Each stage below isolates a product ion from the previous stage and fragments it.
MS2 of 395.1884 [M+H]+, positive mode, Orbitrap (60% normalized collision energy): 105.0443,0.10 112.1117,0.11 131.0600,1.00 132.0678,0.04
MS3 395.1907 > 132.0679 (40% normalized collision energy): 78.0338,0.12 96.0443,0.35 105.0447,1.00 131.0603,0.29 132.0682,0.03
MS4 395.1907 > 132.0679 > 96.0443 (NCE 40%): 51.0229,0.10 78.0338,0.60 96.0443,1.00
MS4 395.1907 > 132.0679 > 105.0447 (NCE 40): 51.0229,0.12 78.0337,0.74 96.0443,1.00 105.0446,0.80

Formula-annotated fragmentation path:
C22H27N4OS+ -(C14H19N2OS)-> C8H8N2+ -(C2H3)-> C6H5N2+
Question: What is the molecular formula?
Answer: C22H26N4OS
Question: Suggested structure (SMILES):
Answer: CN1CCC(CNC(=O)c2ccccc2SCc2cn3ccccc3n2)CC1
